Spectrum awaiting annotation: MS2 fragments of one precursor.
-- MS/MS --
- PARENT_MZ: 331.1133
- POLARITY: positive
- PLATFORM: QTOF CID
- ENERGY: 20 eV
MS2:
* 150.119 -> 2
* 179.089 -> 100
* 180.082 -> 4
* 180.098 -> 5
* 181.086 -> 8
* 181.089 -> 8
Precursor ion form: [M+H]+
Exact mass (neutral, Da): 330.1072
Formula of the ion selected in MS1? C14H23N2O3S2+
Key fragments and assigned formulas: 180.098 C11H16S+; 179.089 C11H15S+
m/z 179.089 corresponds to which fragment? C11H15S+
Loss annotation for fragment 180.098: C3H7N2O3S
Which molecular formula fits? C14H22N2O3S2
Calculate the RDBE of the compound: 5
Key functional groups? amide; sulfonamide; thiophene
Assigned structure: CNS(=O)(=O)CC(=O)NCc1cc2c(s1)CCC(C)(C)C2
